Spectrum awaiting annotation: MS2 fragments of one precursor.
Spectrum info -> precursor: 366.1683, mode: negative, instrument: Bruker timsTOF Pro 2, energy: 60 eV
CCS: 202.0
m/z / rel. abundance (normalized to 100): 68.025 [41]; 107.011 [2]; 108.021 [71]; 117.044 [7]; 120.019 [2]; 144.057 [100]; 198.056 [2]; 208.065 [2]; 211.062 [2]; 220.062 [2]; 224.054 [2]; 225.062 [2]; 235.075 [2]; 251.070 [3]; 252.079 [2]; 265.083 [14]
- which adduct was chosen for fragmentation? [M-H]-
- What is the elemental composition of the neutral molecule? C18H21N7O2
- Resolved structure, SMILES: O=C(Nc1cnn(CCN2CCOCC2)c1)c1ccc(-n2cnnc2)cc1
